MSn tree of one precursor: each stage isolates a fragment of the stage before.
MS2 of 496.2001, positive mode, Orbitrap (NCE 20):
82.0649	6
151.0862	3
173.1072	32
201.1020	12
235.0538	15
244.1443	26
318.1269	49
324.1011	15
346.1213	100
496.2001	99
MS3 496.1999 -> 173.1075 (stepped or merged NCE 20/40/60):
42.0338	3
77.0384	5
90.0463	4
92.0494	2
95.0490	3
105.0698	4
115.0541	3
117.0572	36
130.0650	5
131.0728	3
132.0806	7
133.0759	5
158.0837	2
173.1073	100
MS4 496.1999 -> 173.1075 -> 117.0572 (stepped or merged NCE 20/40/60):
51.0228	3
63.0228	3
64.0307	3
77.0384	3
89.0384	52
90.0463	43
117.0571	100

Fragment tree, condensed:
C25H30N5O4S+ -(C14H17N3O4S)-> C11H13N2+ -(C3H6N)-> C8H7N+
Adduct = [M+H]+
Formula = C25H29N5O4S
Smiles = CC(=O)Nc1ccc(NC(=O)C2CCN(S(=O)(=O)c3c(C)nn(-c4ccccc4)c3C)CC2)cc1
Name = 1-[(3,5-DIMETHYL-1-PHENYL-1H-PYRAZOL-4-YL)SULFONYL]-N-(4-ACETAMIDOPHENYL)PIPERIDINE-4-CARBOXAMIDE
